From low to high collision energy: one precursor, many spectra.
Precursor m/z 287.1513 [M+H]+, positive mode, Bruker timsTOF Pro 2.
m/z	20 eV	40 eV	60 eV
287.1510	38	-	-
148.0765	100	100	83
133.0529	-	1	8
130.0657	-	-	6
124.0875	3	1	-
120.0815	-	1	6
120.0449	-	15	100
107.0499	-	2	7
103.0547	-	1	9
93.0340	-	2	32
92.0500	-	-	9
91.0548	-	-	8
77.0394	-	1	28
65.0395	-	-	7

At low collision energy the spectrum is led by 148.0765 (C9H10NO+); at high energy, 120.0449 (C7H6NO+) takes over.
- Assign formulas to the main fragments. 148.0765 C9H10NO+, 120.0449 C7H6NO+, 93.0340 C6H5O+, 77.0394 C6H5+
- Neutral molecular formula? C15H18N4O2
- Proper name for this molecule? 2-(3,4-dihydro-2H-1,4-benzoxazin-4-yl)-N-(1,3-dimethyl-1H-pyrazol-5-yl)acetamide
- Write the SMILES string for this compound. Cc1cc(NC(=O)CN2CCOc3ccccc32)n(C)n1
